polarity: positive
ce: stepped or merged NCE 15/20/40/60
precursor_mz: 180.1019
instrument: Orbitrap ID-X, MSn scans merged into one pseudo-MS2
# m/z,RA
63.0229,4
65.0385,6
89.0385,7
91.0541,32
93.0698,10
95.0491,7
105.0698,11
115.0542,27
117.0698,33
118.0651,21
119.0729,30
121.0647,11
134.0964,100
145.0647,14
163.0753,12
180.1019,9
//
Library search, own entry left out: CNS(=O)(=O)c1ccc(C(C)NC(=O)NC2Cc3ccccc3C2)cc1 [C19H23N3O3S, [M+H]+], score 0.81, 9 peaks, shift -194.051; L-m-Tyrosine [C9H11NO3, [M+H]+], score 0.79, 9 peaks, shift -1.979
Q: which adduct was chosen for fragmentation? [M+H]+
Mass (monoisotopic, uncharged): 179.0946
Candidate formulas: C10H13NO2 (0.0 ppm), C5H14ClN5 (+4.7 ppm)
Which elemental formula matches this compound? C10H13NO2
Major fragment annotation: 163.0753 C10H11O2+; 145.0647 C10H9O+; 134.0964 C9H12N+; 119.0729 C8H9N+; 118.0651 C8H8N+; 117.0698 C9H9+; 115.0542 C9H7+; 91.0541 C7H7+
What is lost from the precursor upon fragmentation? H3N (ammonia) to 163.0753, CH2O2 (formic acid (or H2O + CO)) to 134.0964
What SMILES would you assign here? OC(=O)C(N)Cc1ccc(C)cc1
